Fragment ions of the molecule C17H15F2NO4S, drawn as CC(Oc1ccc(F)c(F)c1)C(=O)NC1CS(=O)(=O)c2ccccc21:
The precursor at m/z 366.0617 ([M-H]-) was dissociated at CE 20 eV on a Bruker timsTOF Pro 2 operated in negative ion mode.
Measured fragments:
**strong (above 30% of base peak)** 129.016 [C6H3F2O-] 200.053 [C9H8F2NO2-] 230.079 [C14H10F2N-] 236.039 [C11H10NO3S-] 294.041 [C14H10F2NO2S-] 302.100 [C17H14F2NO2-] 366.062 [C17H14F2NO4S-]
**medium (5-30%)** 128.032 153.002 [C7H5O2S-] 172.077 [C11H10NO-] 180.013 [C8H6NO2S-] 183.026
**weak (below 5%)** 117.035 165.001 258.073 [C15H10F2NO-]
Collision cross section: 179.4
